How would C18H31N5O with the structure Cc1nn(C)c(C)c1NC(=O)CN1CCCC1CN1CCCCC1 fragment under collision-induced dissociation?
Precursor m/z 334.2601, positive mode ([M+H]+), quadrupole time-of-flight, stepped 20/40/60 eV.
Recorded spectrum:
334.2619; 100
249.1720; 57
96.0819; 34
124.0879; 10
138.1035; 8
152.0828; 5
195.1249; 4
123.0926; 3
84.0819; 3
166.0985; 3
149.1083; 3
98.0976; 3
219.1611; 2
